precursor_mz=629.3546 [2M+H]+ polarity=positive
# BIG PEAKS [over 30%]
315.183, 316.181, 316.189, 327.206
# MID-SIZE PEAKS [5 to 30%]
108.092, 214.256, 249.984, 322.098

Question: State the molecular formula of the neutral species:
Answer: C17H22N4O2
Question: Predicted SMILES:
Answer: c1nn(C2CCCNC2)cc1C(=O)NCc1cccc(OC)c1
Question: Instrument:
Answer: Bruker timsTOF Pro 2
Question: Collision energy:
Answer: stepped 20/40/60 eV
Question: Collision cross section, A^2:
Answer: 288.4
